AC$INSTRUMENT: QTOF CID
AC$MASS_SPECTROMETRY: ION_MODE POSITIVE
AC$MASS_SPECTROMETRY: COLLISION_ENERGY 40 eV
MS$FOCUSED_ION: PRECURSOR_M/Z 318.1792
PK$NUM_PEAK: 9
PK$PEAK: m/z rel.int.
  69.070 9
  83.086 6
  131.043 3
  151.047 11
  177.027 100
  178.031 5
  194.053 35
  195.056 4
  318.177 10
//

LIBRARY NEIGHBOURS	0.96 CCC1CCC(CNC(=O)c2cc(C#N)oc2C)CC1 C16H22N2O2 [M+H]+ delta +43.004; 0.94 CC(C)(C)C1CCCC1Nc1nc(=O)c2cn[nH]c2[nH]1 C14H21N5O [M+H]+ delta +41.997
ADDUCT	[M+H]+
FORMULA	C15H22F3N3O
RDBE	5
GROUPS	amide, pyrazole, trifluoromethyl
SMILES	CC1(C)CCCC1CCNC(=O)c1cnn(CC(F)(F)F)c1
NAME	N-[2-(2,2-dimethylcyclopentyl)ethyl]-1-(2,2,2-trifluoroethyl)-1H-pyrazole-4-carboxamide
